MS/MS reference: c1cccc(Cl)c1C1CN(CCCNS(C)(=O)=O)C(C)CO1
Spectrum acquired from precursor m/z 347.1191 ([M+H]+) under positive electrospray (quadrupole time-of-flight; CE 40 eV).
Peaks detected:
108.012:54; 136.043:21; 139.032:100; 154.043:20; 166.042:16; 168.058:70; 226.100:14; 289.078:37
CCS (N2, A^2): 173.7
